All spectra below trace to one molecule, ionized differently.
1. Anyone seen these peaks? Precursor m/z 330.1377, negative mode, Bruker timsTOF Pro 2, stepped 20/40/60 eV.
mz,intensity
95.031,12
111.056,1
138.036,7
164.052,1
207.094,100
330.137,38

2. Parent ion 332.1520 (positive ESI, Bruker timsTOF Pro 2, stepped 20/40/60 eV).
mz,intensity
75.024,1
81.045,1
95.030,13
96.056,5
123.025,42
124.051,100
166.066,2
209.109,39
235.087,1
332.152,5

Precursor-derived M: 331.1450 from 330.1377 as [M-H]-; 331.1447 from 332.1520 as [M+H]+.
1. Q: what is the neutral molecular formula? C16H18FN5O2
2. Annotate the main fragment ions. from the [M-H]- precursor, 207.094 C11H12FN2O-; 138.036 C7H5FNO-; 95.031 C6H4F-
3. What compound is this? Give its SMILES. Cn1nccc1NC(=O)N1CCN(C(=O)c2ccc(F)cc2)CC1
